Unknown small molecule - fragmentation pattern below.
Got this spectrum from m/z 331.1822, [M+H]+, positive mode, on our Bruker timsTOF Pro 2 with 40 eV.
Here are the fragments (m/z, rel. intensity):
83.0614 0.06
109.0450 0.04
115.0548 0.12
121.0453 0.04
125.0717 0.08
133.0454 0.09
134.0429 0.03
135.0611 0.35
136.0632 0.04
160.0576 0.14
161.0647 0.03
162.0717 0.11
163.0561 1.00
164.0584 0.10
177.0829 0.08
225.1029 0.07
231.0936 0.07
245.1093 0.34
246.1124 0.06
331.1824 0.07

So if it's [M+H]+, the molecule itself is 331.1822 - 1.0073 = 330.1749 Da.
Elemental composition C19H23FN2O2 (+1.7 ppm, RDBE 9), picked from 37 formulas within 10 ppm.
Can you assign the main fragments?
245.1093 C14H14FN2O+, loss of C5H10O
231.0936 C13H12FN2O+, loss of C6H12O
177.0829 C10H10FN2+, loss of C9H14O2
135.0611 C9H8F+, loss of C10H16N2O2
133.0454 C9H6F+, loss of C10H18N2O2
115.0548 C9H7+, loss of C10H17FN2O2
83.0614 C4H7N2+, loss of C15H17FO2
Possible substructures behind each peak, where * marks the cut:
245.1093 *CCC(*)c1nnc(C=C(C)c2ccccc2F)o1
231.0936 *CC(*)c1nnc(C=C(C)c2ccccc2F)o1
135.0611 *C=C(C)c1ccccc1F
133.0454 *C=C(C)c1ccccc1F
The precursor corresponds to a C19H23FN2O2 species with structure CC(=Cc1nnc(C2CCOC2C(C)(C)C)o1)c1ccccc1F.
